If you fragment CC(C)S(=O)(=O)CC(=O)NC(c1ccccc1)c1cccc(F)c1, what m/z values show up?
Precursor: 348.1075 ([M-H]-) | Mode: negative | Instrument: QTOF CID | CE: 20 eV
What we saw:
121.033|100 78.986|33 226.068|11 348.108|9 63.963|3
